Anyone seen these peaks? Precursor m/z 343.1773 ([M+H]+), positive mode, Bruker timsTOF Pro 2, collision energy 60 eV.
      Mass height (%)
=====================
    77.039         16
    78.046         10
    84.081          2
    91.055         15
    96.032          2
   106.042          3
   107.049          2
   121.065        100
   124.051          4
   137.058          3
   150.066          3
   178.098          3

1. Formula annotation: C18H22N4O3
2. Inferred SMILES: c1(N2CCC(C(=O)NCc3ccc(OC)cc3)CC2)cc(O)ncn1
